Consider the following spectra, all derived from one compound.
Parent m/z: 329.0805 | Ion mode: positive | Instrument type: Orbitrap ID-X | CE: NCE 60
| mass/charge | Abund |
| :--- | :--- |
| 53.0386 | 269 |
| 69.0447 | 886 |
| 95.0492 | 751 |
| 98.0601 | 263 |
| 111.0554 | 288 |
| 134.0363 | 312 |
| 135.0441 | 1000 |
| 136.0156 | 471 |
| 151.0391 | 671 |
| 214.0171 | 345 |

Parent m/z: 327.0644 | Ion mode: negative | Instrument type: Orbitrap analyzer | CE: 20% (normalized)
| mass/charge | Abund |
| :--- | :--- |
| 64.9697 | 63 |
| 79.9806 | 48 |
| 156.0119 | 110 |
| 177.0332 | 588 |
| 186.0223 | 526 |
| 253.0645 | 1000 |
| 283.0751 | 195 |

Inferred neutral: 328.0732 from 329.0805 as [M+H]+, 328.0717 from 327.0644 as [M-H]-
Elemental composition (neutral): C13H16N2O6S. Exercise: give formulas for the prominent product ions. from the [M+H]+ precursor, 151.0391 C8H7O3+; 136.0156 C7H4O3+; 135.0441 C8H7O2+; 95.0492 C6H7O+; 69.0447 C3H5N2+. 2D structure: COc1ccc(S(=O)(=O)NC2CC(=O)N(C)C2)cc1C(=O)O.
